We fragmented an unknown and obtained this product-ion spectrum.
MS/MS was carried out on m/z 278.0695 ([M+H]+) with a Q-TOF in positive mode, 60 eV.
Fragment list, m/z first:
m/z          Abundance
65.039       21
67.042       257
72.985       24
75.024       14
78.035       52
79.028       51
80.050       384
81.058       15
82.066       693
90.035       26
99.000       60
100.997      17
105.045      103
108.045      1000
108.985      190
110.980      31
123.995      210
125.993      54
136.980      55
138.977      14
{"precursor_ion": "C13H13ClN3O2+", "formula": "C13H12ClN3O2", "smiles": "c1cc(C(=O)Nc2ccc(Cl)c(C(N)=O)c2)n(C)c1"}
